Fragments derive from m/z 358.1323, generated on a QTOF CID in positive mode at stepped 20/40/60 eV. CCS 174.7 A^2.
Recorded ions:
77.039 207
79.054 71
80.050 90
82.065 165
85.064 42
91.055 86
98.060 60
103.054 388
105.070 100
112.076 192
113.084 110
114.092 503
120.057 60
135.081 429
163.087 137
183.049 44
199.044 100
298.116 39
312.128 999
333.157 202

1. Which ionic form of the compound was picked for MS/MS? [M+H]+
2. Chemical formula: C16H23NO6S
3. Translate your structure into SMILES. COCCc1ccc(S(=O)(=O)N2CCCC2(COC)C(=O)O)cc1
